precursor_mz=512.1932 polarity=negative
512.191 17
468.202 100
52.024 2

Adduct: [M-H]-
Neutral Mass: 513.2012
Formula: C28H27N5O5
Fragments: 468.202 C27H26N5O3-
Class: Anilides
Name: Avoralstat
Smiles: O=C(NCC1CC1)c1ccc(-c2cc(OC)c(C=C)cc2C(=O)Nc2ccc(C(=N)N)cc2)c(C(=O)O)n1
Instrument: Orbitrap ID-X
Collision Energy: 20% (normalized)
